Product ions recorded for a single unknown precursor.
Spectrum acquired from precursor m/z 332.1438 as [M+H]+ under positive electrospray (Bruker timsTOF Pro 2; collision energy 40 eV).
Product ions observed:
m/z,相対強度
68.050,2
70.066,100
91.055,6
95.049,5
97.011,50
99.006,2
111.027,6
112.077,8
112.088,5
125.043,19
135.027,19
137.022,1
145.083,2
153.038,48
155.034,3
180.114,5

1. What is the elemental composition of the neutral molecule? C17H21N3O2S
2. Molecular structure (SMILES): O=C(CCCc1cccs1)N1CCCC1c1noc(C2CC2)n1
3. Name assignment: 1-[2-(5-cyclopropyl-1,2,4-oxadiazol-3-yl)pyrrolidin-1-yl]-4-(thiophen-2-yl)butan-1-one
